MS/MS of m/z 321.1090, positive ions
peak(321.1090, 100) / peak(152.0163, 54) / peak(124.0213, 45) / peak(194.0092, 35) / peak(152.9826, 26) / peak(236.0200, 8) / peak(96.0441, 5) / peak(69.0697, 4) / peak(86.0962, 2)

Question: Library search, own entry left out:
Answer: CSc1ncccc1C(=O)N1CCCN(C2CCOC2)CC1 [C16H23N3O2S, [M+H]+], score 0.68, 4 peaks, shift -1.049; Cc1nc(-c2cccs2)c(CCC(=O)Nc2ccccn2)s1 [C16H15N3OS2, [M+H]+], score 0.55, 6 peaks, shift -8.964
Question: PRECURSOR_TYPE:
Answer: [M+H]+
Question: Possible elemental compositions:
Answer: C16H20N2OS2 (+0.1 ppm), C9H17FN8S2 (+4.9 ppm), C24H13F (+5.0 ppm); 35 CHNOPSFCl formulas within 5 ppm
Question: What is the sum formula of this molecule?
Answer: C16H20N2OS2
Question: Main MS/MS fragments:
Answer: 236.0200 C11H10NOS2+; 194.0092 C9H8NS2+; 152.0163 C7H6NOS+; 124.0213 C6H6NS+; 96.0441 C5H6NO+; 69.0697 C5H9+
Question: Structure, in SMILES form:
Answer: Cc1nc(-c2cccs2)c(CCC(=O)NC2CCCC2)s1
Question: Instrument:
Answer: Orbitrap ID-X
Question: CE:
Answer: stepped or merged NCE 15/20/45/60
